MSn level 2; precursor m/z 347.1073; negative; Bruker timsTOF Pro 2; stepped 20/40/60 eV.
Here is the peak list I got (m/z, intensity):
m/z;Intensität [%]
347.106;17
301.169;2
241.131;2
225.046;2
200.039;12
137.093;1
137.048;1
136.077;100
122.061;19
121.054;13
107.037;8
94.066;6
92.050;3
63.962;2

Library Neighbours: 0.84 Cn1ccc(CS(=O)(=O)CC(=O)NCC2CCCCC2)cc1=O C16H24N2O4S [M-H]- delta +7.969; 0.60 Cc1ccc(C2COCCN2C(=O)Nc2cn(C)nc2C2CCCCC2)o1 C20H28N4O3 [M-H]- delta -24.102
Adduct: [M-H]-
Formula: C17H20N2O4S
Fragments: 200.039 C8H10NO3S-, 122.061 C7H8NO-, 121.054 C7H7NO-
Rdbe: 9
Smiles: Cn1ccc(CS(=O)(=O)CC(=O)NCCc2ccccc2)cc1=O
